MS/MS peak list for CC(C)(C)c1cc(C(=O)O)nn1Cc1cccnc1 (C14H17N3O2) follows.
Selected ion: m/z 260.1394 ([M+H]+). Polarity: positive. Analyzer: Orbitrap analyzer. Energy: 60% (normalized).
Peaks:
# strong (over 30%)
93.057 80.049 92.049
# medium (5 to 30%)
200.118 65.038 137.107 133.076 158.071 57.070 122.083 110.096
# weak (up to 5%)
160.087 131.060 186.103 53.038 143.060
